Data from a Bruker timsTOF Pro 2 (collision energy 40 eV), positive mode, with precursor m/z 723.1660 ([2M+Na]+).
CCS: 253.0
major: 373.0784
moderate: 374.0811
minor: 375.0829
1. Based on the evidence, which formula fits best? C17H13F3N2O3
